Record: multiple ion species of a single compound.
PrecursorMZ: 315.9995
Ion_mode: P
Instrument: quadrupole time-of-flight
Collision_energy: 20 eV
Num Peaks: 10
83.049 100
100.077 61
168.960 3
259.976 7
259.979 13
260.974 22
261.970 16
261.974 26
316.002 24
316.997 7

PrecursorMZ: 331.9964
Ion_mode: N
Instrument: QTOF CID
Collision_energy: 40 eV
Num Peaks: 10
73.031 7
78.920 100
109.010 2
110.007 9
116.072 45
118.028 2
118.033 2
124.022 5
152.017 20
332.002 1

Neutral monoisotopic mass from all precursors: 333.0028 from 315.9995 as [M+H-H2O]+, 333.0037 from 331.9964 as [M-H]-.
Identify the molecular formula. C12H16BrNO3S
Main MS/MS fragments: from the [M-H]- precursor, 152.017 C7H6NOS-, 124.022 C6H6NS-, 116.072 C5H10NO2-, 78.920 Br-, 73.031 C3H5O2-
Annotated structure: C(Cc1cc(Br)cs1)C(=O)NC(C)C(C)C(=O)O
Compound: 3-[3-(4-bromothiophen-2-yl)propanamido]-2-methylbutanoic acid
